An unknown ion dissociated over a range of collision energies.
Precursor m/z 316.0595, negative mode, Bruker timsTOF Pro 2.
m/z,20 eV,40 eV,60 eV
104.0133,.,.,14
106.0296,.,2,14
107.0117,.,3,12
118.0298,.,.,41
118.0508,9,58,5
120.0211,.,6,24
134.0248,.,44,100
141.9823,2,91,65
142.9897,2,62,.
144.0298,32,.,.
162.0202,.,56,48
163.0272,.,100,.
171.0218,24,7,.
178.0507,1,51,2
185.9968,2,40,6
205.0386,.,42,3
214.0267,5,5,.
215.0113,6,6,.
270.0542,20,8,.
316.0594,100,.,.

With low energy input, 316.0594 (C13H15ClNO6-) is the prominent product ion; with high energy input, 134.0248 (C7H4NO2-) is.
1. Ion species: [M-H]-
2. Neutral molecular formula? C13H16ClNO6
3. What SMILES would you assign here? CCOc1cc(C(=O)NCC(C)(O)C(=O)O)cc(Cl)c1O
